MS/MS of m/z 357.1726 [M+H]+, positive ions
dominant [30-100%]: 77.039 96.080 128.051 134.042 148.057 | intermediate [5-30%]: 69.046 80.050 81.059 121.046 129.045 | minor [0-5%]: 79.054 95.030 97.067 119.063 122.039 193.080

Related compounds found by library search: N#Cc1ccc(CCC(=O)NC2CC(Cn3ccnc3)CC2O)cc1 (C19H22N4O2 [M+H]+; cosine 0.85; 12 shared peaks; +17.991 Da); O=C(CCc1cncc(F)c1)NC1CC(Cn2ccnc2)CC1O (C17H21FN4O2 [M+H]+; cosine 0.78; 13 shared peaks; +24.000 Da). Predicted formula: C19H21FN4O2. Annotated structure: N#Cc1ccc(CCC(=O)NC2CC(Cn3ccnc3)CC2O)c(F)c1. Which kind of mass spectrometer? Bruker timsTOF Pro 2. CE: 60 eV. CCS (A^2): 176.4.
